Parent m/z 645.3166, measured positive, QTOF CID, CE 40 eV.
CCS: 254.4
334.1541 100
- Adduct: [2M+Na]+
- Deduce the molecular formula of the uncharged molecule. C18H21N3O2
- rdbe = 10
